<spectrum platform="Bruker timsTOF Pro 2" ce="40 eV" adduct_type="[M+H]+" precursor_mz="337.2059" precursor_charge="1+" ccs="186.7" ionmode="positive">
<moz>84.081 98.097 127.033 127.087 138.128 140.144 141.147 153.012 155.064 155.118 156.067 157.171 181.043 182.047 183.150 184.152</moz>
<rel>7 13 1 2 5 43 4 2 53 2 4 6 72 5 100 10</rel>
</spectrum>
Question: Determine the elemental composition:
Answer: C17H28N4OS
Question: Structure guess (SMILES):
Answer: CCCCN1CCC(NC(=O)Nc2nc3c(s2)CCCC3)CC1
